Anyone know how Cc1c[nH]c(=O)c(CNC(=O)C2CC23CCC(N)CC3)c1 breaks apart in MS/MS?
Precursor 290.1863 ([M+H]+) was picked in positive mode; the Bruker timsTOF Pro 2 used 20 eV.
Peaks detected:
intense (30-100%): 122.0607 139.0873 290.1871
moderate (5-30%): 152.1078 169.1345 273.1611
faint (0-5%): 110.0607 135.0812 272.1771
